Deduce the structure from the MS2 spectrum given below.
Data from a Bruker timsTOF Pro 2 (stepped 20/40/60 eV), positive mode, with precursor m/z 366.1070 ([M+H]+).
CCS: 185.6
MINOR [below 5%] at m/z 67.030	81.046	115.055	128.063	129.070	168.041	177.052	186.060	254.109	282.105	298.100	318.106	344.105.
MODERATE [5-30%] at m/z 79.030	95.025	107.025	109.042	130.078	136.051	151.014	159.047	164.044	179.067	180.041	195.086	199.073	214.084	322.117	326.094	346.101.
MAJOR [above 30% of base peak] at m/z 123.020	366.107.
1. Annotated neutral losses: CO2 (carbon dioxide) to 322.117
2. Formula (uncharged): C17H14F3N3O3
3. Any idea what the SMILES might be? O=C(O)c1cnc(C(=O)N2CCC(c3cccc(C(F)(F)F)c3)C2)cn1
4. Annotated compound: 5-{3-[3-(trifluoromethyl)phenyl]pyrrolidine-1-carbonyl}pyrazine-2-carboxylic acid
